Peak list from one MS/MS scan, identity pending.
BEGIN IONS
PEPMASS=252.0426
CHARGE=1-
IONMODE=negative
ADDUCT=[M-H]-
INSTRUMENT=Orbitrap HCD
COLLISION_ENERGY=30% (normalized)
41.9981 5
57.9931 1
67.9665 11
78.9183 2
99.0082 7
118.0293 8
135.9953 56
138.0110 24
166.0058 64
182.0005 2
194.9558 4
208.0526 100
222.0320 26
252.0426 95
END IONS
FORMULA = C12H12ClNO3
SMILES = C1(=O)CC(C(=O)O)CN1Cc1ccc(Cl)cc1
